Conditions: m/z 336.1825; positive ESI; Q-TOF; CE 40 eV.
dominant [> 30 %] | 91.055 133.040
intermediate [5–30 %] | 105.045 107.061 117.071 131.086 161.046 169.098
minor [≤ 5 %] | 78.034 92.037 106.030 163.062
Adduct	[M+H]+
Neutral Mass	335.1746
Formula	C19H21N5O
Fragments	163.062 C7H7N4O+, 161.046 C7H5N4O+, 131.086 C10H11+, 117.071 C9H9+, 91.055 C7H7+, 78.034 C5H4N+
Smiles	Cn1nnc2cc(C(=O)N3CCCC3CCc3ccccc3)cnc21
